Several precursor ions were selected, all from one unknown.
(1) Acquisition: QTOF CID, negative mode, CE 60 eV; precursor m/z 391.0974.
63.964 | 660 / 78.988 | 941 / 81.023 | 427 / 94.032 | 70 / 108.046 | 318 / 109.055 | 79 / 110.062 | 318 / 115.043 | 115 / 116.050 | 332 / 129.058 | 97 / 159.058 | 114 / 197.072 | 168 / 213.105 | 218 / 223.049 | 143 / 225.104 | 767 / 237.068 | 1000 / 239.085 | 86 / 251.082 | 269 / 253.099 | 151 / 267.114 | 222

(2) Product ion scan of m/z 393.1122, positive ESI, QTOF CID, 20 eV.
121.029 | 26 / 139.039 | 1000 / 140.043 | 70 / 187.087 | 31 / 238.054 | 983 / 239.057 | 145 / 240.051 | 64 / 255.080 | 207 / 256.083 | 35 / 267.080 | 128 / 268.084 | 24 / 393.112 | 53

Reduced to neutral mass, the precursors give 392.1047 from 391.0974 as [M-H]-; 392.1049 from 393.1122 as [M+H]+.
FORMULA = C18H20N2O6S
FRAGMENTS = from the [M-H]- precursor, 237.068 C14H9N2O2-; 116.050 C8H6N-; 110.062 C6H8NO-; 78.988 CH3O2S-; 63.964 O2S-
SMILES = c1cc(C(=O)NCc2cc(C(=O)O)c(C)o2)cc2c1N(S(C)(=O)=O)C(C)C2
NAME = 5-{[(1-methanesulfonyl-2-methyl-2,3-dihydro-1H-indol-5-yl)formamido]methyl}-2-methylfuran-3-carboxylic acid
